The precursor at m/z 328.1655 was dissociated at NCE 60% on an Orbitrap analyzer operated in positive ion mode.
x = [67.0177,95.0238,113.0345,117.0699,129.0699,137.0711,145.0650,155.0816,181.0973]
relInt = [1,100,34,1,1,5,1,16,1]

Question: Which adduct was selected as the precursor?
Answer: [M+H]+
Question: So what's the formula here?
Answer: C18H21N3O3
Question: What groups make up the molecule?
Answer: carboxylic acid; amide; benzene ring; pyrrolidine; pyrazole
Question: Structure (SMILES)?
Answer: CC(C)n1ccc(C(=O)N2CC(C(=O)O)C(c3ccccc3)C2)n1
